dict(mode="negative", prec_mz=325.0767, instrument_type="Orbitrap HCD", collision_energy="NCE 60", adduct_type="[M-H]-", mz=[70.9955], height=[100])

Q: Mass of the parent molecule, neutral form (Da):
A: 326.0837
Q: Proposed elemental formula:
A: C16H14N4O2S
Q: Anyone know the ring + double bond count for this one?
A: 12
Q: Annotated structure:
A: Cc1nnsc1C(=O)NCc1cccc(Oc2ccccn2)c1
